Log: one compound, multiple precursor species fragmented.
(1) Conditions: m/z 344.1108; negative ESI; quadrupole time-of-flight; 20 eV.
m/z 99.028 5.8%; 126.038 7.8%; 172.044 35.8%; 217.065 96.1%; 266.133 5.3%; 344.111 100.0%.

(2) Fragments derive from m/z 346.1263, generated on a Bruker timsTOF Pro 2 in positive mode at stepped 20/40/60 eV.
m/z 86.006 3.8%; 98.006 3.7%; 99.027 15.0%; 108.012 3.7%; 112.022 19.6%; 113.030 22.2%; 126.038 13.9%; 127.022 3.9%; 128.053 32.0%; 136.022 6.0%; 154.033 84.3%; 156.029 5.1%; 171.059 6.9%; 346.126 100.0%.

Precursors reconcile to 345.1181 from 344.1108 as [M-H]-; 345.1190 from 346.1263 as [M+H]+.
formula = C14H23N3O3S2
fragments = from the [M-H]- precursor, 266.133 C13H20N3OS-; 217.065 C8H13N2O3S-; 172.044 C7H10NO2S-; 126.038 C6H8NS-
smiles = C1CCC(NC(=O)c2scnc2C(C)C)C1CNS(C)(=O)=O
